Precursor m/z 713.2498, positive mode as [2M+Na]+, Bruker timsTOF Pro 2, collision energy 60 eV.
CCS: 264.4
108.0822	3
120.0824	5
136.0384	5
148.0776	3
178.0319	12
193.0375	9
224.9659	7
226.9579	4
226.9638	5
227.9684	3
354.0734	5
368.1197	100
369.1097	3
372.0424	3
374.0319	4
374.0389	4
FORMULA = C15H18F3N3O3
NAME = 1-[3-(3-cyclopropyl-1,2,4-oxadiazol-5-yl)-3-(trifluoromethyl)pyrrolidin-1-yl]-2-(prop-2-en-1-yloxy)ethan-1-one
SMILES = C=CCOCC(=O)N1CCC(c2nc(C3CC3)no2)(C(F)(F)F)C1
